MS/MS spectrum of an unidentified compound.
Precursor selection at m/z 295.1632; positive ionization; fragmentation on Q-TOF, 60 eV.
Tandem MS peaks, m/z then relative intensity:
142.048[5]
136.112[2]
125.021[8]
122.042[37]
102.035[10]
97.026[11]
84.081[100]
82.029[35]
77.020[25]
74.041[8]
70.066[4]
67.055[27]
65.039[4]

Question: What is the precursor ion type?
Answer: [M+H]+
Question: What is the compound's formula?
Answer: C13H21F3N2O2
Question: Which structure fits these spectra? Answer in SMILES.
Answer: O=C(CCC(F)(F)F)NC1CCCC1N1CCC(O)C1
